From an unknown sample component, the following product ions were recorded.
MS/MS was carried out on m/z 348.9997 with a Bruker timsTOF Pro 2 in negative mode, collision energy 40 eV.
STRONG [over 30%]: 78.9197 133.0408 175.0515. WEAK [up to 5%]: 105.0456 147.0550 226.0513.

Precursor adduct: [M-H]-
What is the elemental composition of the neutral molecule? C15H12BrFN2O2
Annotation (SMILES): CC(=O)Nc1ccc(NC(=O)c2ccc(F)cc2Br)cc1
Which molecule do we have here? 2-bromo-N-(4-acetamidophenyl)-4-fluorobenzamide
